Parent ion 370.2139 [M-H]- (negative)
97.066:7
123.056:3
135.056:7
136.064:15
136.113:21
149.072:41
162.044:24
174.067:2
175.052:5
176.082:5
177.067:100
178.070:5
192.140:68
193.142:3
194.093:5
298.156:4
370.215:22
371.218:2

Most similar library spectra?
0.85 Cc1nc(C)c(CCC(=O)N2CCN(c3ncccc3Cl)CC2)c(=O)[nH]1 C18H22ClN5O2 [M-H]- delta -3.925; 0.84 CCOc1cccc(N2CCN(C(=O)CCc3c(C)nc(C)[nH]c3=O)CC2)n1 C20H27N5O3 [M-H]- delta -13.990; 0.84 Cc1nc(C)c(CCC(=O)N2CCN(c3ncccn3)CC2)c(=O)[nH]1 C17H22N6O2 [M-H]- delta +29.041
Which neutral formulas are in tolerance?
C21H29N3O3 (+0.8 ppm), C16H29F4N3O2 (+4.3 ppm), C17H35ClFNO4 (-7.2 ppm); 40 CHNOPSFCl formulas within 10 ppm
What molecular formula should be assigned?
C21H29N3O3
Which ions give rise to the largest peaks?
192.140 C12H18NO-; 177.067 C9H9N2O2-; 162.044 C8H6N2O2-; 149.072 C8H9N2O-; 136.113 C9H14N-; 136.064 C7H8N2O-; 135.056 C7H7N2O-; 97.066 C6H9O-
Compound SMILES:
CCc1ccc(C2CCCCCN2C(=O)CCc2c(C)nc(C)[nH]c2=O)o1
MS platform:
Bruker timsTOF Pro 2
Energy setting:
40 eV
Collision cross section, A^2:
195.4
